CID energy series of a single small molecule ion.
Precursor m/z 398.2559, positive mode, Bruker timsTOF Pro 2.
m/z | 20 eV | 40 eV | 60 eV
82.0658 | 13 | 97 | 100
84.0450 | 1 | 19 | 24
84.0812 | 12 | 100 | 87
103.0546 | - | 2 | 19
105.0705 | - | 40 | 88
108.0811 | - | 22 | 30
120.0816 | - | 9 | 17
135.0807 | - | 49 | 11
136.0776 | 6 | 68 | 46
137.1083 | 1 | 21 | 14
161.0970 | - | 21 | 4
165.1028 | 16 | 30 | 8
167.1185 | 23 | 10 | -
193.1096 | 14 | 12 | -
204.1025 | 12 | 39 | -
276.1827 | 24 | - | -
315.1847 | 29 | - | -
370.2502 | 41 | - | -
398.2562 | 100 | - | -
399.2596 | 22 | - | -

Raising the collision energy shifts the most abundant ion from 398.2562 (C22H32N5O2+) to 82.0658 (C5H8N+).
Adduct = [M+H]+
Fragments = 276.1827 C14H22N5O+, 204.1025 C12H14NO2+, 193.1096 C9H13N4O+, 161.0970 C11H13O+, 135.0807 C9H11O+, 105.0705 C8H9+, 103.0546 C8H7+, 84.0812 C5H10N+
Formula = C22H31N5O2
Smiles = Cc1cccc(C)c1OC1CCN(C(=O)c2nnn(C3CCNCC3)c2C)CC1
Name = 4-{4-[4-(2,6-dimethylphenoxy)piperidine-1-carbonyl]-5-methyl-1H-1,2,3-triazol-1-yl}piperidine
